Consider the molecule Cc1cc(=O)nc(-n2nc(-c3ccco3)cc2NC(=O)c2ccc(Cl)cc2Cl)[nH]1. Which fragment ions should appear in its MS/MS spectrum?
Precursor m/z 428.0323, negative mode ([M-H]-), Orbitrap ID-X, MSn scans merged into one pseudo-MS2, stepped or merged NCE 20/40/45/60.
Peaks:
s (30-100%): [41.9984 [CNO-], 174.0307 [C8H4N3O2-], 125.0354, 428.0324 [C19H12Cl2N5O3-]]
m (5-30%): [284.0230 [C14H7ClN3O2-], 146.0361 [C7H4N3O-], 282.0630 [C13H8N5O3-], 319.9991 [C14H8Cl2N3O2-], 90.0350]
w (0-5%): [343.0151, 107.0246 [C5H3N2O-], 344.9946 [C15H7Cl2N4O2-]]
